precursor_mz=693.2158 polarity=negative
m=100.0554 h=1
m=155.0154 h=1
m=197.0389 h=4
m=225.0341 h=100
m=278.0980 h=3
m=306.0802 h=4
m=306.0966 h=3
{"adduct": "[2M-H]-", "formula": "C14H19F2N3O3S", "fragments": "197.0389 C8H9N2O2S-", "smiles": "CNS(=O)(=O)c1cccc(CNC(=O)N2CCCC2C(F)F)c1", "instrument": "Bruker timsTOF Pro 2", "collision_energy": "60 eV", "ccs": "246.5"}
